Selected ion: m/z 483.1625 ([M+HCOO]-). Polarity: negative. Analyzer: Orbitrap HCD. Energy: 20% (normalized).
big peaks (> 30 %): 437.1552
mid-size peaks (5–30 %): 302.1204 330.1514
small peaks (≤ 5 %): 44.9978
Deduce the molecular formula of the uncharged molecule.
C21H30N2O4S2
What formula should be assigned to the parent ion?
C22H31N2O6S2-
State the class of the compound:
Benzenoids > Benzene and substituted derivatives > Biphenyls and derivatives
What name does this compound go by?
Mibampator
What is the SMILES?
CC(CNS(=O)(=O)C(C)C)c1ccc(-c2ccc(CCNS(C)(=O)=O)cc2)cc1
